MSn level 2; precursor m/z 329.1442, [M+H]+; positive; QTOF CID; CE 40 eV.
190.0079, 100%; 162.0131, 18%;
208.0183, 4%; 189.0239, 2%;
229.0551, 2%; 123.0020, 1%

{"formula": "C17H20N4OS", "fragments": "190.0079 C8H4N3OS+, 162.0131 C7H4N3S+", "smiles": "O=C(c1csc(-c2ncccn2)n1)N(C1CCCCC1)C1CC1"}
